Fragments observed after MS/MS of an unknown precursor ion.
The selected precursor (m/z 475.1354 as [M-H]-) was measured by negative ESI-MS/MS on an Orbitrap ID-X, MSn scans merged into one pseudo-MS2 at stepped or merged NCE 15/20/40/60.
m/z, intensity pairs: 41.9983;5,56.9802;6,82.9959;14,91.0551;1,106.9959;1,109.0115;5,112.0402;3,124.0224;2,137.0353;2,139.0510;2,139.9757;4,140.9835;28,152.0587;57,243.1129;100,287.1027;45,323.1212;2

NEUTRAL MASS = 476.1440
FORMULA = C23H28N2O5S2
RDBE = 11
GROUPS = carboxylic acid, ester, lactam, secondary amine, thioether, benzene ring, thiophene
SMILES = CCOC(=O)C(CCc1ccccc1)NC1CSC(c2cccs2)CN(CC(=O)O)C1=O
NAME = Temocapril
